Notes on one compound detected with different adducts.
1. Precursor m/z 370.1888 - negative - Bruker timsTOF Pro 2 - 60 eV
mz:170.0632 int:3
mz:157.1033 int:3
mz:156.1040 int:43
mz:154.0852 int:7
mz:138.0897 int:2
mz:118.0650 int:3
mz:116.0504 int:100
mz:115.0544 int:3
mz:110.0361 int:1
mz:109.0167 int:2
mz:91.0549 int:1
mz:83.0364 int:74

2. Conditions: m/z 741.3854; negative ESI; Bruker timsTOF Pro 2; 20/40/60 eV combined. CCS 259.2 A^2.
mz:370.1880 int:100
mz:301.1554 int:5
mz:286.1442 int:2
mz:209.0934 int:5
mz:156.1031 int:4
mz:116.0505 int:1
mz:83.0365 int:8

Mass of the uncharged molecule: 371.1961 from 370.1888 as [M-H]-, 371.1963 from 741.3854 as [2M-H]-.
1. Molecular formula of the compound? C19H25N5O3
2. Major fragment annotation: from the [2M-H]- precursor, 370.1880 C19H24N5O3-; 156.1031 C8H14NO2-; 83.0365 C2H3N4-
3. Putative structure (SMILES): Cc1nnnn1C(Cc1ccccc1)C(=O)N1CCCC(CCC(=O)O)C1
